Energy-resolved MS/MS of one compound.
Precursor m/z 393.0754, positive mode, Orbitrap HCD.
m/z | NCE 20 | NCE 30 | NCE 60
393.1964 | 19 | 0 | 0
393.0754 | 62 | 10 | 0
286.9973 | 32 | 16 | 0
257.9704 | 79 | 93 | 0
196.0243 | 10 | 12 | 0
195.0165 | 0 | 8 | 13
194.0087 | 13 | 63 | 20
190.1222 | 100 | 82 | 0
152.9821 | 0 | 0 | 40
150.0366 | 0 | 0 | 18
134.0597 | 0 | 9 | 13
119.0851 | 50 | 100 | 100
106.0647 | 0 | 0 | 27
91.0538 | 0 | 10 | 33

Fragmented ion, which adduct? [M+H]+
Annotated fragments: 286.9973 C10H11N2O2S3+; 257.9704 C9H8NO2S3+; 196.0243 C9H10NS2+; 195.0165 C9H9NS2+; 194.0087 C9H8NS2+; 150.0366 C8H8NS+; 119.0851 C9H11+; 91.0538 C7H7+
Composition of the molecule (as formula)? C18H20N2O2S3
Ontology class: Xylenes
Please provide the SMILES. Cc1ccc(C)c(CNS(=O)(=O)c2cc(-c3csc(C)n3)sc2C)c1
